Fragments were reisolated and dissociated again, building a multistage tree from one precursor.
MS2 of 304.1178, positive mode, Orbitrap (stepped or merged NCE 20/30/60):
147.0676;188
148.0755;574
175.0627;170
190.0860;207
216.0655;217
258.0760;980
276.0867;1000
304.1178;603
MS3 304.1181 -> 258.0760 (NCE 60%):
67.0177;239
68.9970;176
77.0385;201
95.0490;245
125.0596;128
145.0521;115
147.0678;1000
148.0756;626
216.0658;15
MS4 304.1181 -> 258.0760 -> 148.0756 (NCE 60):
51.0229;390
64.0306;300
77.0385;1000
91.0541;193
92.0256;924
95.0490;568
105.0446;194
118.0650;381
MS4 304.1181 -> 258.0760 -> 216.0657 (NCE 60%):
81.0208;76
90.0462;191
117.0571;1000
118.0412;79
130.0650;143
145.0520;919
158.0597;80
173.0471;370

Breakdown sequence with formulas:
C16H18NO5+ -(C2H6O)-> C14H12NO4+ -(C2H2O)-> C12H10NO3+
- Precursor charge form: [M+H]+
- Deduce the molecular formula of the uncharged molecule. C16H17NO5
- Translate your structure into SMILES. CCOC(=O)c1c(O)cc(=O)n(-c2ccc(OC)cc2)c1C
